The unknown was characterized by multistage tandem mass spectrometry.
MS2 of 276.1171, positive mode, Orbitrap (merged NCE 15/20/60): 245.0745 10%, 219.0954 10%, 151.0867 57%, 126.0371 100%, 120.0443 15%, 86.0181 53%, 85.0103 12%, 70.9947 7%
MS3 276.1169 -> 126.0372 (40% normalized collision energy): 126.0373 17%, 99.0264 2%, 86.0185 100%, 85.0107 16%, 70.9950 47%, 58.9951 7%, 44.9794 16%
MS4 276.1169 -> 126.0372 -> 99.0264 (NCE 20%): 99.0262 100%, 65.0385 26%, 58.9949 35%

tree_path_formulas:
C14H18N3OS+ -(C8H10N2O)-> C6H8NS+ -(CHN)-> C5H7S+
1. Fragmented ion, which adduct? [M+H]+
2. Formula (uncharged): C14H17N3OS
3. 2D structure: CNC(=O)c1ccc(NCc2nc(C)c(C)s2)cc1
